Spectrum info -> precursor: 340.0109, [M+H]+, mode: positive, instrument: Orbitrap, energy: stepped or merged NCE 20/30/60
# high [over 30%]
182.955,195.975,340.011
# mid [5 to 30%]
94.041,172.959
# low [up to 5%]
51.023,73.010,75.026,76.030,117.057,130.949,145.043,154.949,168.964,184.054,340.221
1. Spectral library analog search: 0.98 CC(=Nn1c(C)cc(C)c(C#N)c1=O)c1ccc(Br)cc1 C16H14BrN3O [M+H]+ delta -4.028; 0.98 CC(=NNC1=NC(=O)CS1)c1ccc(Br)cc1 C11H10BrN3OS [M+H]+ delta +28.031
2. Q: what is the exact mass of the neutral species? 339.0041
3. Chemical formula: C13H14BrN3OS
4. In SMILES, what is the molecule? c1cc(Br)ccc1C(C)=NNC1=NC(=O)C(CC)S1
